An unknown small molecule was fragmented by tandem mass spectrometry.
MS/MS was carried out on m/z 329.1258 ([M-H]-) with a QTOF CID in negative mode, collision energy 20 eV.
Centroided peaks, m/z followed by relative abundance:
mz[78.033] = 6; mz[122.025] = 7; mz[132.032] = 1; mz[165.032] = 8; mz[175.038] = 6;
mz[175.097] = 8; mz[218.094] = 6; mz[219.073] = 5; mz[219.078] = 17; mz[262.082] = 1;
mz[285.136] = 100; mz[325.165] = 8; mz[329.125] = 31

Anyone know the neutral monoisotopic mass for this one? 330.1328. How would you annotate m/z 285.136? C15H17N4O2-. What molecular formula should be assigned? C16H18N4O4. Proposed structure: CCc1n[nH]c(=O)c(CNC(=O)c2cccc(C(=O)O)n2)c1CC.
